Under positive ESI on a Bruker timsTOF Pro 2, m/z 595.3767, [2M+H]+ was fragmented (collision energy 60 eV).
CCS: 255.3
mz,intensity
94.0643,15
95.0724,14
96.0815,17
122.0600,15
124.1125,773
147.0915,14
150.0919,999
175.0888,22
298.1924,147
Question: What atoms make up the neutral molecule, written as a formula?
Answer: C18H23N3O
Question: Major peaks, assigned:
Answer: 298.1924 C18H24N3O+; 150.0919 C9H12NO+; 124.1125 C8H14N+
Question: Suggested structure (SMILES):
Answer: CCn1c(C)cc(C(=O)Nc2ccc3c(c2)CNCC3)c1C
Question: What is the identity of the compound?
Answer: 1-ethyl-2,5-dimethyl-N-(1,2,3,4-tetrahydroisoquinolin-7-yl)-1H-pyrrole-3-carboxamide
